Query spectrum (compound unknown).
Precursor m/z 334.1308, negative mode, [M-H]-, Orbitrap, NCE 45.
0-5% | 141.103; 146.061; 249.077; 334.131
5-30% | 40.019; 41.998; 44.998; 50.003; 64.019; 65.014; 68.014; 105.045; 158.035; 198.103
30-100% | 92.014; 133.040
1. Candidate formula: C18H17N5O2
2. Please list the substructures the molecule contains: amide, benzene ring, furan, pyrazole
3. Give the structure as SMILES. CC(C)n1ncc2ccc(NC(=O)c3cc(-c4ccco4)[nH]n3)cc21
